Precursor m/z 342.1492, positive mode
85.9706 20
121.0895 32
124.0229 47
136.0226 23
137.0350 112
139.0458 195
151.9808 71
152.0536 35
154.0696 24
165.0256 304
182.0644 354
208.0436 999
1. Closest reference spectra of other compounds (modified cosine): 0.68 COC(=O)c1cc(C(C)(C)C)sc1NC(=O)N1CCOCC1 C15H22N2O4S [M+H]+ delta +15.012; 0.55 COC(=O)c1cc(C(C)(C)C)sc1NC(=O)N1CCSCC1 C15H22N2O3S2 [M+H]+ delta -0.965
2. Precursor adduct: [M+H]+
3. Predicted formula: C15H23N3O4S
4. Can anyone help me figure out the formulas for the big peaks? 208.0436 C10H10NO2S+, 182.0644 C9H12NOS+, 151.9808 C6H2NO2S+
5. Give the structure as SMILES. CCNC(=O)CNC(=O)Nc1sc(C(C)(C)C)cc1C(=O)OC
6. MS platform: Bruker timsTOF Pro 2
7. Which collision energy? 60 eV
8. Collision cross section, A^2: 190.7
